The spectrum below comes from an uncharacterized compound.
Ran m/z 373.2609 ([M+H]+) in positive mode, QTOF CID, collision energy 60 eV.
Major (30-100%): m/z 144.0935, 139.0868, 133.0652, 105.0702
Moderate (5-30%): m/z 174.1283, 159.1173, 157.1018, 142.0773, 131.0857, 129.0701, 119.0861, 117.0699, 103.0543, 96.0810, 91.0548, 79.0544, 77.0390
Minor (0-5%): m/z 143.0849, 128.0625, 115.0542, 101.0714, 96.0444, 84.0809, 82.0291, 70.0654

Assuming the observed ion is [M+H]+, M is 373.2609 - 1.0073 = 372.2536 Da.
Candidates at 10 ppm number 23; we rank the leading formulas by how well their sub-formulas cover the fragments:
C21H32N4O2 +2.9 ppm, 100%
C14H29FN10O +7.1 ppm, 93%
C26H32N2 -7.9 ppm, 61%
C18H33FN4O3 -0.1 ppm, 59%
C19H37N2O3P -1.5 ppm, 57%
Note: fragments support C21H32N4O2 best. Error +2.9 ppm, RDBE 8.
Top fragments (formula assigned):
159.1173 C12H15+, loss of C9H18N4O2
144.0935 C11H12+, loss of C10H21N4O2
139.0868 C7H11N2O+, loss of C14H22N2O
129.0701 C10H9+, loss of C11H24N4O2
105.0702 C8H9+, loss of C13H24N4O2
The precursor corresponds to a C21H32N4O2 species with structure CNC(=O)CN1CCC(NC(=O)N2CCCC2c2cccc(C)c2C)CC1.
